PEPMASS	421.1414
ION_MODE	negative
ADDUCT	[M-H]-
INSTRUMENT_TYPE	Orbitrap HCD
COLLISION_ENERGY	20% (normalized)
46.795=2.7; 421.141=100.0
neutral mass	422.1503
candidate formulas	C15H30Cl2F2N4OS (+0.3 ppm), C19H18F4N6O (+2.0 ppm), C15H26N4O8S (+3.7 ppm), C21H19FN6O3 (-3.8 ppm); 104 CHNOPSFCl formulas within 5 ppm
formula	C21H19FN6O3
groups	alcohol, benzene ring, pyrazole, pyrimidine, aryl fluoride
smiles	c1cc(F)ccc1-n1ncc2c(NCCO)nc(NCc3ccc4c(c3)OCO4)nc21
